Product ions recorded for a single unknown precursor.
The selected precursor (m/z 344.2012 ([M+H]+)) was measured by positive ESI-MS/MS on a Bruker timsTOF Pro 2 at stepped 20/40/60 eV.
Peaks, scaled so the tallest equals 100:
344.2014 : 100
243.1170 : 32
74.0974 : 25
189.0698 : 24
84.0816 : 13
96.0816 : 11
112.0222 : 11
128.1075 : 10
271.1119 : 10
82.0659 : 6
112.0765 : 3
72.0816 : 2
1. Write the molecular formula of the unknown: C16H29N3O3S
2. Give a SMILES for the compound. CCN(CC)C(=O)C1CCN(S(=O)(=O)CC(C)(C)CC#N)CC1
3. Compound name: 1-(3-cyano-2,2-dimethylpropanesulfonyl)-N,N-diethylpiperidine-4-carboxamide
